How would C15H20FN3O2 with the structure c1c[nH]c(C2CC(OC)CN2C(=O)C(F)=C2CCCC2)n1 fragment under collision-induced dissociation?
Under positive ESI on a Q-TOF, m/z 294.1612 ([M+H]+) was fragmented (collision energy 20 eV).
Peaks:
95.061:3[C5H7N2+] 119.061:100[C7H7N2+] 127.056:4[C7H8FO+] 195.094:5 200.109:23[C10H15FNO2+] 226.124:3[C12H17FNO2+] 262.136:5[C14H17FN3O+] 274.156:6[C15H20N3O2+] 294.162:98[C15H21FN3O2+]
CCS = 169.2
